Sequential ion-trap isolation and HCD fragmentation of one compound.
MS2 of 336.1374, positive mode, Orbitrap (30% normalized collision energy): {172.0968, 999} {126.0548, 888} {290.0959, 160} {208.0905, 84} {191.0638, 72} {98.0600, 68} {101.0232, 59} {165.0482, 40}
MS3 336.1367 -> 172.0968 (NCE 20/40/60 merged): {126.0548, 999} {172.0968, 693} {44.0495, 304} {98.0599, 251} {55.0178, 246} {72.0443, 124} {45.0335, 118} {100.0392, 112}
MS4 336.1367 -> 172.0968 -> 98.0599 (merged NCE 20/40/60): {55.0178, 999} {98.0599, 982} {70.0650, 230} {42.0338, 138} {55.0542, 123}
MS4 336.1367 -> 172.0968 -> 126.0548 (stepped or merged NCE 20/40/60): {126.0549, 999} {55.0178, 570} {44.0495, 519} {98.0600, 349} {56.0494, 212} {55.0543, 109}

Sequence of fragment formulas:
C16H22N3O3S+ -(C8H8N2S)-> C8H14NO3+ -(C3H6O2)-> C5H8NO+
C16H22N3O3S+ -(C8H8N2S)-> C8H14NO3+ -(C2H6O)-> C6H8NO2+
1. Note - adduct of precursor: [M+H]+
2. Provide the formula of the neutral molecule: C16H21N3O3S
3. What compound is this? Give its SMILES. CCOC(=O)CCC(=O)NCCn1nc(-c2cccs2)cc1C
